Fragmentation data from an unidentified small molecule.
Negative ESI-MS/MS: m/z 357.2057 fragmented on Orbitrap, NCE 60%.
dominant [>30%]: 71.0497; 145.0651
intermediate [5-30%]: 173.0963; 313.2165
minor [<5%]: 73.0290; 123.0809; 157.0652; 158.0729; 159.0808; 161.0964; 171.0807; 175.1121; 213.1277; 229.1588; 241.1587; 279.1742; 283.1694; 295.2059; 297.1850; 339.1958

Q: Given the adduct [M-H]-, what is the neutral mass? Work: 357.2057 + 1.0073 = 358.2130 Da.
Within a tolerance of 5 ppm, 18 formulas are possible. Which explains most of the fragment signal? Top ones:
C15H27FN6O3 +0.3 ppm, 92%
C16H31N4O3P -1.1 ppm, 92%
C18H26N6O2 +3.5 ppm, 91%
C22H30O4 -4.0 ppm, 100%
Best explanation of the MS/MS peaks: C22H30O4 (-4.0 ppm, RDBE 8).
Given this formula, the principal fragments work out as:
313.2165 C21H29O2-, loss of carbon dioxide (CO2)
229.1588 C16H21O-, loss of C6H8O3
173.0963 C12H13O-, loss of C10H16O3
145.0651 C10H9O-, loss of C12H20O3
71.0497 C4H7O-, loss of C18H22O3
Fragments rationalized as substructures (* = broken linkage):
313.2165 *CCC1(O)CCC2C3C=CC4=CC(=O)CCC4(C)C3CCC21C
229.1588 *C1C2C=CC3=CC(=O)CCC3(C)C2CCC1(*)C
173.0963 *CC1C(*)C=CC2=CC(=O)CCC21C
Which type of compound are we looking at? Steroids and steroid derivatives / Androstane steroids
Answer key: Canrenoic acid (C22H30O4); SMILES C1=CC2C(CCC3(C)C2CCC3(O)CCC(=O)O)C2(C)CCC(=O)C=C12
